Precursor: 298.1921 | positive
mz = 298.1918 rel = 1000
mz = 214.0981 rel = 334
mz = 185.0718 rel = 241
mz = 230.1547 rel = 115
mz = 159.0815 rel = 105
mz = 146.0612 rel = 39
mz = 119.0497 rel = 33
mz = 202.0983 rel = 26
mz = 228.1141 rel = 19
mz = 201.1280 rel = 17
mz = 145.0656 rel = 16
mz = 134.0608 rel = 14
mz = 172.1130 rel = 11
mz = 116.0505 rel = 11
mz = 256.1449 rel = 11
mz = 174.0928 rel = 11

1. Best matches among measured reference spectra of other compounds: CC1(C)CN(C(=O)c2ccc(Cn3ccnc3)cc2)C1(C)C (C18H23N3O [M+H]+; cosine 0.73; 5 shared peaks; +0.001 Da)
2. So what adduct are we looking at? [M+H]+
3. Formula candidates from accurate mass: C18H23N3O (+2.4 ppm), C17H28ClNO (-3.8 ppm), C12H25F2N3O3 (-5.3 ppm), C13H29FNO3P (-7.0 ppm), C15H27N3OS (-9.0 ppm); 15 CHNOPSFCl formulas within 10 ppm
4. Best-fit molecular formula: C18H23N3O
5. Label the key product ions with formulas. 230.1547 C15H20NO+; 214.0981 C12H12N3O+; 185.0718 C11H9N2O+; 159.0815 C11H11O+; 146.0612 C9H8NO+; 119.0497 C8H7O+
6. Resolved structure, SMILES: CC1(C)C(NC(=O)c2cccc(Cn3ccnc3)c2)C1(C)C
7. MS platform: Bruker timsTOF Pro 2
8. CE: 20 eV
9. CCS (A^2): 188.3
